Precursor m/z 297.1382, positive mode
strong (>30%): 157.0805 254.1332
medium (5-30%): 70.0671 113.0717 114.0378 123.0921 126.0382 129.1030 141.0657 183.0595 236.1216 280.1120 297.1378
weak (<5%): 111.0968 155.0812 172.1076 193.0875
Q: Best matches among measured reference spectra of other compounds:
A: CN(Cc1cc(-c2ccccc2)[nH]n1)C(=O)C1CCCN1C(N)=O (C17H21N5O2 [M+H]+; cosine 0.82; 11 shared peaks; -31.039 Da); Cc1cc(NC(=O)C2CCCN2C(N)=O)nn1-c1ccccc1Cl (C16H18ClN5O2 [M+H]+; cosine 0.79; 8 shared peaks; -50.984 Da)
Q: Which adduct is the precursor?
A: [M+H]+
Q: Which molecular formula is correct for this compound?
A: C13H20N4O2S
Q: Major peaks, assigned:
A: 254.1332 C12H20N3OS+; 236.1216 C12H18N3S+; 183.0595 C8H11N2OS+; 157.0805 C7H13N2S+; 129.1030 C6H13N2O+; 126.0382 C6H8NS+; 114.0378 C5H8NS+; 113.0717 C5H9N2O+
Q: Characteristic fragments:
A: 70.0671 = pyrrolinium (proline/pyrrolidine immonium)
Q: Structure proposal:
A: c1nc(CCN(C)C(=O)C2CCCN2C(N)=O)sc1C
Q: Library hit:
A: (2S)-N2-methyl-N2-[2-(5-methyl-1,3-thiazol-2-yl)ethyl]pyrrolidine-1,2-dicarboxamide
Q: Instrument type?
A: Bruker timsTOF Pro 2
Q: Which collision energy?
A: 20 eV
Q: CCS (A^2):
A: 161.6
